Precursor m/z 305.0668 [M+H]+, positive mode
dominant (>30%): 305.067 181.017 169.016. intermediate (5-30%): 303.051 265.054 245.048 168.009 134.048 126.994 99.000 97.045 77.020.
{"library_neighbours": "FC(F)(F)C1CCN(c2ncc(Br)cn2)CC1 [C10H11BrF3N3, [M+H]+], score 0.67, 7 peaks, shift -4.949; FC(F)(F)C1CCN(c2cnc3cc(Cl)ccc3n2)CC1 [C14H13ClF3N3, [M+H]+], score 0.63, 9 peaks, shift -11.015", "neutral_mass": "304.0590", "formula": "C13H12ClF3N2O", "smiles": "FC(F)(F)C1CCN(c2nc3ccc(Cl)cc3o2)CC1", "instrument": "Orbitrap ID-X", "collision_energy": "NCE 60%"}
